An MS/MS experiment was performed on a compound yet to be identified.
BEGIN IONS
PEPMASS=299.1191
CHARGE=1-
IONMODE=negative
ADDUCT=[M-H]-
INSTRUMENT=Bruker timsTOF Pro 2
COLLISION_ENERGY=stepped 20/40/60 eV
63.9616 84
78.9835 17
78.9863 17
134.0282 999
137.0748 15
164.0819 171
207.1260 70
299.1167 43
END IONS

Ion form [M-H]-; neutral M computed as 299.1191 + 1.0073 = 300.1264.
The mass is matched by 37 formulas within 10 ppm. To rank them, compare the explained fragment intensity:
C10H25N2O4PS -3.0 ppm, 100%
C12H20N4O3S +2.5 ppm, 99%
C13H21N2O4P +8.3 ppm, 93%
C12H17FN4O4 +10.0 ppm, 93%
Coverage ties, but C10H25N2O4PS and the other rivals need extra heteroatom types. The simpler C12H20N4O3S is right (+2.5 ppm; RDBE 5).
Interpreting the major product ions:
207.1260 C10H15N4O-, loss of C2H4O2S
164.0819 C8H10N3O-, loss of C4H9NO2S
134.0282 C4H8NO2S-, loss of C8H11N3O
63.9616 O2S-, loss of C12H19N4O
Our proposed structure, CC(C)Cn1cc(NC(=O)N2CCS(=O)(=O)CC2)cn1, matches the formula C12H20N4O3S.
